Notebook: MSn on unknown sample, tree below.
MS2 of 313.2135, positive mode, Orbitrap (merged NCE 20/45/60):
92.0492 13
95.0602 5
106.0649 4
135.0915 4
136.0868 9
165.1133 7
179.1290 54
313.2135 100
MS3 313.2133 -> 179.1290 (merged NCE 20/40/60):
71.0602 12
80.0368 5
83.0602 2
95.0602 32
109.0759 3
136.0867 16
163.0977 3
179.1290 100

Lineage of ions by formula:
C17H25N6+ -(C8H10N2)-> C9H15N4+
1. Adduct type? [M+H]+
2. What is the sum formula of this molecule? C17H24N6
3. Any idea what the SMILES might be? Cc1cc(N2CCN(Cc3ccncc3)CC2)nc(N(C)C)n1
